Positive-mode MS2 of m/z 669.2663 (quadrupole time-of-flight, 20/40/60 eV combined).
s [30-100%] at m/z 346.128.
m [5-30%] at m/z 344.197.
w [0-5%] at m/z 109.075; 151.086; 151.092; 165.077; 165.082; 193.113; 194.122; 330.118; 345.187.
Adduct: [2M+Na]+
Neutral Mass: 323.1382
Formula: C17H17N5O2
Groups: amide, methoxy, benzene ring
Smiles: COC(C(=O)Nc1cccc(-c2nnnn2C)c1)c1ccccc1
Name: 2-methoxy-N-[3-(1-methyl-1H-1,2,3,4-tetrazol-5-yl)phenyl]-2-phenylacetamide
